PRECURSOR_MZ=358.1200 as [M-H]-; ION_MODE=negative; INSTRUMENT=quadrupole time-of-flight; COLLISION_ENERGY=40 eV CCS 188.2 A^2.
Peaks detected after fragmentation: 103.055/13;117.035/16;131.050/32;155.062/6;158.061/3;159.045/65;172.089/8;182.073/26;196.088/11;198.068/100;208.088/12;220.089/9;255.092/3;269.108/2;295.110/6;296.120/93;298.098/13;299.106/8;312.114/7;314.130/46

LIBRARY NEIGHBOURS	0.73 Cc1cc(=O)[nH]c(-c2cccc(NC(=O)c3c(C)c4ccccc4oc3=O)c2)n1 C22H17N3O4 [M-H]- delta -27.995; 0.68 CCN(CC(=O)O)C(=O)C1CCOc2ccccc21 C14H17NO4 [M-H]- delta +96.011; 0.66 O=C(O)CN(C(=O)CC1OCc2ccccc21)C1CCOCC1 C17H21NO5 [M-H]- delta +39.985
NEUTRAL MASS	359.1270
CANDIDATE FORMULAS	C21H17N3O3 (+0.8 ppm), C17H21F3NO2P (+3.0 ppm), C11H24ClFN5O3P (-4.6 ppm), C12H24F2N3O3PS (+8.0 ppm), C10H23Cl2N7O3 (+9.3 ppm); 83 CHNOPSFCl formulas within 10 ppm
FORMULA	C21H17N3O3
PRECURSOR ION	C21H16N3O3-
SMILES	Cc1ccc(-c2ncc[nH]2)cc1NC(=O)c1c(C)c2ccccc2oc1=O
